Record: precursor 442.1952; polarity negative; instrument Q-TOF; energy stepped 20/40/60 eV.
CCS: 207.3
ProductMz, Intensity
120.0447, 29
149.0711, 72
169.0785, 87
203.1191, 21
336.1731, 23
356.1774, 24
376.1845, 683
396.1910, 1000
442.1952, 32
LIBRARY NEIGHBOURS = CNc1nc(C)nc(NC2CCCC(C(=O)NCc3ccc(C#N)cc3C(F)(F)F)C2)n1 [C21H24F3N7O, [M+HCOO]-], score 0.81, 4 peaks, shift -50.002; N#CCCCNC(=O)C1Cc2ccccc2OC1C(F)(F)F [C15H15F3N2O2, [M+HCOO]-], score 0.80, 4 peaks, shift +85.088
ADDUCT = [M+HCOO]-
CANDIDATE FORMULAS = C20H26F3N3O2 (-1.8 ppm), C15H32N3O7P (-2.0 ppm), C11H28N9O5P (+4.8 ppm), C12H25F2N9O4 (-6.9 ppm), C13H28F5N5OS (+8.9 ppm); 69 CHNOPSFCl formulas within 10 ppm
FORMULA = C20H26F3N3O2
PRECURSOR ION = C21H27F3N3O4-
FRAGMENTS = 396.1910 C20H25F3N3O2-, 376.1845 C20H24F2N3O2-, 169.0785 C8H10FN2O-
SMILES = O=C(NC1CCN(C(=O)c2ccccc2)CC1)C1CCCN(CC(F)(F)F)C1
NAME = N-(1-benzoylpiperidin-4-yl)-1-(2,2,2-trifluoroethyl)piperidine-3-carboxamide
